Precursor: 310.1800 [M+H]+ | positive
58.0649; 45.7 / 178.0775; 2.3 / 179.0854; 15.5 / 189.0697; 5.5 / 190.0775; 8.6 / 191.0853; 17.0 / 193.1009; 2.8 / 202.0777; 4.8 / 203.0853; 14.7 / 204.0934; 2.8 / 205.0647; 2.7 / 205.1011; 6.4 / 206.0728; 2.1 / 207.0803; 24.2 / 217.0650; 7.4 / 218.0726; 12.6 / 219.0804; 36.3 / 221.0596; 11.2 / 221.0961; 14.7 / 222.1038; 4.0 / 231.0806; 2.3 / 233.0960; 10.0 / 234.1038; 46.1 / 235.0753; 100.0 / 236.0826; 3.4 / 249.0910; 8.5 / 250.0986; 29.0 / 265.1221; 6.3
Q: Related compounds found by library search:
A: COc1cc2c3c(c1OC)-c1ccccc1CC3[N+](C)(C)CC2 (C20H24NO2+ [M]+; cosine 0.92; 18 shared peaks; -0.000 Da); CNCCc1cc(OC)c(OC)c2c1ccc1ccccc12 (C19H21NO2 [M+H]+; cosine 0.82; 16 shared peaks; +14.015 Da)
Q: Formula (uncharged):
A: C20H23NO2
Q: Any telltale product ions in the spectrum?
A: 58.0649 = dimethyliminium
Q: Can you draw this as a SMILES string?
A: COc1cc(CCN(C)C)c2ccc3ccccc3c2c1OC
Q: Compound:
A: Atherosperminine
Q: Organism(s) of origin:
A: Annona muricata, Fissistigma glaucescens, Atherosperma moschatum
Q: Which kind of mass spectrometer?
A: Orbitrap ID-X
Q: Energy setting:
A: NCE 60%
